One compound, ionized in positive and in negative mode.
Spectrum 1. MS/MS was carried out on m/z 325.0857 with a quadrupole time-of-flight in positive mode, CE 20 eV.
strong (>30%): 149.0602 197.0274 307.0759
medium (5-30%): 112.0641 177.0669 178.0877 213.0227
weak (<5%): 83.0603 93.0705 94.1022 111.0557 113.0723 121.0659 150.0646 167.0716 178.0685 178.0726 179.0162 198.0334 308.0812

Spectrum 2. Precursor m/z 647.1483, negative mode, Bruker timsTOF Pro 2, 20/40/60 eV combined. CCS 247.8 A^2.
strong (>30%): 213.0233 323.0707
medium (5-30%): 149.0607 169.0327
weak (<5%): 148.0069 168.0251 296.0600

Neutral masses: 324.0784 from 325.0857 as [M+H]+; 324.0778 from 647.1483 as [2M-H]-.
FORMULA	C14H16N2O5S
FRAGMENTS	from the [M+H]+ precursor, 307.0759 C14H15N2O4S+; 213.0227 C9H9O4S+; 197.0274 C9H9O3S+; 149.0602 C9H9O2+; 112.0641 C5H8N2O+
SMILES	CCc1oncc1NS(=O)(=O)c1cc(C)c(C)c(C(=O)O)c1
NAME	5-[(5-ethyl-1,2-oxazol-4-yl)sulfamoyl]-2,3-dimethylbenzoic acid
